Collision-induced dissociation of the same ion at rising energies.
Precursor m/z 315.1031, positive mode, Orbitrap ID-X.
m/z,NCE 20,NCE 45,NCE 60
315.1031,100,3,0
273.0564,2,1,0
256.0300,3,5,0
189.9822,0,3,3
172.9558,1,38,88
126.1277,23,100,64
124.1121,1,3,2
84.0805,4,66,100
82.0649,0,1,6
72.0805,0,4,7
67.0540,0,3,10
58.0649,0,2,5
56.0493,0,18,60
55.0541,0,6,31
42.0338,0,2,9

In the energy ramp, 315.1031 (C15H21Cl2N2O+) starts as the base peak and 84.0805 (C5H10N+) ends as it.
{"adduct": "[M+H]+", "formula": "C15H20Cl2N2O", "smiles": "C1CC(NC(=O)c2c(Cl)cccc2Cl)CCN1C(C)C"}
